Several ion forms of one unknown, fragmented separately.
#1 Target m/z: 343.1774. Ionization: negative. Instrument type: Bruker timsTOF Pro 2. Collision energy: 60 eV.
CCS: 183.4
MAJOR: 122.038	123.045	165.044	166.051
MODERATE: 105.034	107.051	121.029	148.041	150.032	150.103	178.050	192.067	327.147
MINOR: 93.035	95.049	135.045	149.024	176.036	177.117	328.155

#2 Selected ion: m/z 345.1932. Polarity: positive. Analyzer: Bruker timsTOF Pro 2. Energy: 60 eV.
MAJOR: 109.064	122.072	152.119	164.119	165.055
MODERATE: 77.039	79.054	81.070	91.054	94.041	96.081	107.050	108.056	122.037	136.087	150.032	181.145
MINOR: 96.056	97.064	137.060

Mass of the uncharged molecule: 344.1847 from 343.1774 as [M-H]-, 344.1859 from 345.1932 as [M+H]+.
1. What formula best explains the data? C18H24N4O3
2. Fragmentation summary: from the [M+H]+ precursor, 165.055 C9H9O3+; 164.119 C9H14N3+; 152.119 C8H14N3+; 122.072 C6H8N3+; 109.064 C7H9O+
3. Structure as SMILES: COc1cc(C)cc(C(=O)NCCc2nnc3n2CCCCC3)c1O
